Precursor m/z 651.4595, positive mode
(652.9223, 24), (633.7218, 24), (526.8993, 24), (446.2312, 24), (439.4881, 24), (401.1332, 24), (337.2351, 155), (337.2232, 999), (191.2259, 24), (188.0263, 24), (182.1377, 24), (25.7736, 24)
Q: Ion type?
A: [2M+Na]+
Q: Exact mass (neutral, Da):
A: 314.2358
Q: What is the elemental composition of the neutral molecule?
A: C20H30N2O
Q: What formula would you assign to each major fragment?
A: 337.2232 C20H30N2NaO+
Q: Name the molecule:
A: 3-amino-1-(3-cyclohexylpiperidin-1-yl)-2-phenylpropan-1-one
Q: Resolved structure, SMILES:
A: NCC(C(=O)N1CCCC(C2CCCCC2)C1)c1ccccc1
Q: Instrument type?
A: Bruker timsTOF Pro 2
Q: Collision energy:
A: 20 eV
Q: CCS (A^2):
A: 255.1
